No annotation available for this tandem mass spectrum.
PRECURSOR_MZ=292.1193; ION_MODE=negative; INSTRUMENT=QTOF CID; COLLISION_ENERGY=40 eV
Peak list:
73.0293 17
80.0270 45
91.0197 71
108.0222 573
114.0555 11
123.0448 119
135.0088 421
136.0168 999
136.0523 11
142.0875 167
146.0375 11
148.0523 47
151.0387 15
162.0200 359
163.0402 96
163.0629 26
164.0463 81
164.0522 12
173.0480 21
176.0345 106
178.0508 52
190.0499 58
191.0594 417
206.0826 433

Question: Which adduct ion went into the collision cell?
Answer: [M-H]-
Question: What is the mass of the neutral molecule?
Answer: 293.1263
Question: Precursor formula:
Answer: C15H18NO5-
Question: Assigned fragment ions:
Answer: 206.0826 C11H12NO3-, 136.0168 C7H4O3-, 108.0222 C6H4O2-
Question: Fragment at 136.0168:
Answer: C7H4O3-
Question: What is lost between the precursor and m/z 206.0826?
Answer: C4H6O2
Question: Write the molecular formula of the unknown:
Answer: C15H19NO5
Question: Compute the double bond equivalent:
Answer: 7
Question: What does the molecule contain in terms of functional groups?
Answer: carboxylic acid; amide; phenol; methoxy; benzene ring
Question: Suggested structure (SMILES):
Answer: COc1ccc(C(=O)N(CC(C)C(=O)O)C2CC2)c(O)c1
